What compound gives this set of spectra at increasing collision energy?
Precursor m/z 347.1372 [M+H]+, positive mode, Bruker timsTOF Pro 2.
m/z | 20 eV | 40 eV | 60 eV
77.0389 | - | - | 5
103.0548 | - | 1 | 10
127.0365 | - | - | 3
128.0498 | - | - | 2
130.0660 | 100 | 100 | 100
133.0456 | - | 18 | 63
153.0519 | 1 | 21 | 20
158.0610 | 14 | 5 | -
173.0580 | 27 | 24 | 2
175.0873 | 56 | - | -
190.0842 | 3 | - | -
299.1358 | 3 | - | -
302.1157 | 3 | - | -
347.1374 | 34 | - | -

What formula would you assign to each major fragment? 175.0873 C10H11N2O+, 173.0580 C9H8F3+, 158.0610 C10H8NO+, 103.0548 C8H7+. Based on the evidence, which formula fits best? C19H17F3N2O. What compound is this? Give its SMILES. CC(NC(=O)Cc1c[nH]c2ccccc12)c1ccc(C(F)(F)F)cc1. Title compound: 2-(1H-indol-3-yl)-N-[(1S)-1-[4-(trifluoromethyl)phenyl]ethyl]acetamide.
